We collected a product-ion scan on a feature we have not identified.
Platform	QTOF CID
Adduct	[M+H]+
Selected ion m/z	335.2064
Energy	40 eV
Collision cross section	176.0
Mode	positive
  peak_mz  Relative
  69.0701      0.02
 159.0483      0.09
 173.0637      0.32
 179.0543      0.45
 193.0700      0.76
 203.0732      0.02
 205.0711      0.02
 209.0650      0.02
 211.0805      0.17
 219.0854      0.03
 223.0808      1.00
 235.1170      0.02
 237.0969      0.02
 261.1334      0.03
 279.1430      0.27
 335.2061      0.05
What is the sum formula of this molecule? C15H25F3N4O
Proposed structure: CC(C)Cn1c(CC(F)(F)F)nnc1N1CCOC(C(C)C)C1
Assigned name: 4-[4-(2-methylpropyl)-5-(2,2,2-trifluoroethyl)-4H-1,2,4-triazol-3-yl]-2-(propan-2-yl)morpholine
